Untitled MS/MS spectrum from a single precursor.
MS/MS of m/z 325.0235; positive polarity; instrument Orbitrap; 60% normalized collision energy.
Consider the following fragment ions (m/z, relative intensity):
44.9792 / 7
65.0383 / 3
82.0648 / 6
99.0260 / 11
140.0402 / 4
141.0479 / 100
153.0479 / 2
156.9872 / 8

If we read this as [M+H]+, the neutral should be 325.0235 - 1.0073 = 324.0162 Da.
Formula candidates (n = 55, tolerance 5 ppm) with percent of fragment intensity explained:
C9H10F2N4O3S2 0.0 ppm, 100%
C11H8N4O6S -0.7 ppm, 100%
C14H13ClN2OS2 +1.4 ppm, 100%
Equally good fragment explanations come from C14H13ClN2OS2 and C11H8N4O6S. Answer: C14H13ClN2OS2, with +1.4 ppm error and RDBE 9.
Which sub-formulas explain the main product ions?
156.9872 C7H6ClS+, loss of C7H8N2OS
141.0479 C6H9N2S+, loss of C8H5ClOS
140.0402 C6H8N2S+, loss of C8H6ClOS
44.9792 CHS+, loss of C13H13ClN2OS
Proposed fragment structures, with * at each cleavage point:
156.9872 *CSc1ccc(Cl)cc1
141.0479 *Nc1nc2c(s1)CCC2
140.0402 *Nc1nc2c(s1)CCC2
Identified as O=C(CSc1ccc(Cl)cc1)Nc1nc2c(s1)CCC2 (molecular formula C14H13ClN2OS2).
